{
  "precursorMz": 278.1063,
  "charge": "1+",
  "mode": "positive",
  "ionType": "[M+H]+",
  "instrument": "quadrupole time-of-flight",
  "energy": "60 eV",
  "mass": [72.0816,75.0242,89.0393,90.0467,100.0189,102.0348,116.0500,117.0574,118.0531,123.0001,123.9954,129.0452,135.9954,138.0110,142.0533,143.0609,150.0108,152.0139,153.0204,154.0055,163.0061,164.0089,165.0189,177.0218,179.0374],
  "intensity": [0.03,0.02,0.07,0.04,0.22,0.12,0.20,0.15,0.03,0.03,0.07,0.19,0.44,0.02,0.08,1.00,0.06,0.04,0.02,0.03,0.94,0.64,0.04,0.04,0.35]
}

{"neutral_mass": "277.0982", "formula": "C14H16ClN3O", "groups": "lactam, aniline nitrogen, nitrile, benzene ring, aryl chloride", "smiles": "CCN1CCCN(c2ccc(C#N)c(Cl)c2)CC1=O"}
